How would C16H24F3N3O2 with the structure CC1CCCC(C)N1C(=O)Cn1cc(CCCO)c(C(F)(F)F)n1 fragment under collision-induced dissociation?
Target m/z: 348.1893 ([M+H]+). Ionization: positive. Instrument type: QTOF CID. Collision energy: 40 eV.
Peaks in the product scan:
97.1022 (8), 112.1130 (16), 119.0608 (6), 141.0271 (6), 147.0562 (13), 161.0330 (10), 163.0480 (17), 169.0578 (5), 178.0597 (25), 187.0688 (7), 189.0642 (56), 192.0772 (35), 204.0589 (6), 206.0541 (55), 207.0748 (100), 212.0826 (5), 218.0933 (10), 234.0852 (19), 260.1015 (5), 278.1121 (6)
Ion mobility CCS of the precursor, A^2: 183.5
